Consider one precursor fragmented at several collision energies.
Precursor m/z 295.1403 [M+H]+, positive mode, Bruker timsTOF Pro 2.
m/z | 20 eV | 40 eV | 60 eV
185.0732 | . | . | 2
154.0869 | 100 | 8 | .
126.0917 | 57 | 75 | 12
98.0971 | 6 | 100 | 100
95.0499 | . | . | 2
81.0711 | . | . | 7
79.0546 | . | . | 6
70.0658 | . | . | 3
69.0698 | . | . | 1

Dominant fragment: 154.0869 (C8H12NO2+) at low energy, 98.0971 (C6H12N+) at high energy.
Main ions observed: 154.0869 C8H12NO2+, 126.0917 C7H12NO+, 98.0971 C6H12N+
Molecular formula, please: C13H18N4O4
Can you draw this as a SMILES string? O=C(O)Cn1ccc(NC(=O)CN2CCCCCC2=O)n1
